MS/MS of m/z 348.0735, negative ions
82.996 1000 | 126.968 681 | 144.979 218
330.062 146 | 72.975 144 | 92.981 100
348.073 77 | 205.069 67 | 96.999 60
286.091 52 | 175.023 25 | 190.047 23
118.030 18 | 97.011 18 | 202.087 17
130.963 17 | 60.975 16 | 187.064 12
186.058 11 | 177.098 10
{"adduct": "[M-H]-", "formula": "C17H19NO3S2", "fragments": "144.979 C5H5OS2-; 126.968 C5H3S2-; 82.996 C4H3S-", "groups": "amide; methoxy; benzene ring; thiophene", "smiles": "COc1ccc(C(NC(=O)CS(=O)c2cccs2)C2CC2)cc1", "instrument": "Bruker timsTOF Pro 2", "collision_energy": "stepped 20/40/60 eV", "ccs": "181.8"}
